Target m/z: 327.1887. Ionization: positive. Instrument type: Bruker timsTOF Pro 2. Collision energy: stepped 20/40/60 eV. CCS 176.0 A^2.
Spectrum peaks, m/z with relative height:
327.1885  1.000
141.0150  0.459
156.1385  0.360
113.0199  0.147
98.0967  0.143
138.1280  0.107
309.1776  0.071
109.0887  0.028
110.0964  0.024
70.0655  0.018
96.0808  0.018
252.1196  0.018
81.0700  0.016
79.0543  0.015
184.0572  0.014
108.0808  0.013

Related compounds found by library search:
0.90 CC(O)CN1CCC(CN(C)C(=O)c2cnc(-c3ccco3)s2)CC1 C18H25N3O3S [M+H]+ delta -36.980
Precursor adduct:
[M+H]+
Formula:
C17H24F2N2O2
Identify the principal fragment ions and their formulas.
156.1385 C9H18NO+, 141.0150 C7H3F2O+, 138.1280 C9H16N+, 113.0199 C6H3F2+, 98.0967 C6H12N+
Molecular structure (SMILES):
CC(O)CN1CCC(CN(C)C(=O)c2cc(F)cc(F)c2)CC1
What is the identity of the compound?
3,5-difluoro-N-{[1-(2-hydroxypropyl)piperidin-4-yl]methyl}-N-methylbenzamide
